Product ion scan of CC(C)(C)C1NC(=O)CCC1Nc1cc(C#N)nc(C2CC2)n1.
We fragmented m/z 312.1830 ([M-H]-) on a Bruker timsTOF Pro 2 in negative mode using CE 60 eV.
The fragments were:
(65.0143,11), (66.0343,3) "C4H4N-", (90.0097,2), (92.0254,4), (117.0199,8) "C5HN4-", (132.0569,13) "C7H6N3-", (157.0520,4) "C8H5N4-", (158.0723,4) "C9H8N3-", (159.0680,100) "C8H7N4-", (185.0822,3) "C10H9N4-"
